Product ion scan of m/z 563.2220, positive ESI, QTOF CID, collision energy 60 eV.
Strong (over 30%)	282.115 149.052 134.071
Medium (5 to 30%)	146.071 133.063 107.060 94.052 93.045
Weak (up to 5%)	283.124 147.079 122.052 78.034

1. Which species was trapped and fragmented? [2M+H]+
2. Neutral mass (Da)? 281.1077
3. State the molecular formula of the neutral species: C15H12FN5
4. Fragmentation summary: 282.115 C15H13FN5+, 149.052 C8H6FN2+, 146.071 C8H8N3+, 134.071 C7H8N3+
5. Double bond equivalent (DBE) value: 12
6. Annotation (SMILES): N#Cc1c(F)cccc1NCCc1nnc2ccccn12
7. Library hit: 2-fluoro-6-[(2-{[1,2,4]triazolo[4,3-a]pyridin-3-yl}ethyl)amino]benzonitrile
